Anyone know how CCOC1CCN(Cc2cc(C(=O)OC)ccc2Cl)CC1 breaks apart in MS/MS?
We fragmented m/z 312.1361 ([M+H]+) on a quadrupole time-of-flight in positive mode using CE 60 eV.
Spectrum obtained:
89.039 32 C7H5+
99.000 11
105.034 8 C7H5O+
124.008 17 C7H5Cl+
125.016 100 C7H6Cl+
152.003 9 C8H5ClO+
153.011 69 C8H6ClO+
155.026 8 C8H8ClO+
183.021 23 C9H8ClO2+
CCS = 175.1
